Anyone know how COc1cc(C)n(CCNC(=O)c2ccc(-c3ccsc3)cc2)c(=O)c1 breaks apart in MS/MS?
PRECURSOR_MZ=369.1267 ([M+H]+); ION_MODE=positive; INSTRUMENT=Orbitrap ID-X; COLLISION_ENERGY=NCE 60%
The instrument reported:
Major at m/z 187.0210 [C11H7OS+],230.0633 [C13H12NOS+].
Moderate at m/z 115.0540,159.0261 [C10H7S+],166.0860 [C9H12NO2+].
Minor at m/z 140.0704 [C7H10NO2+].
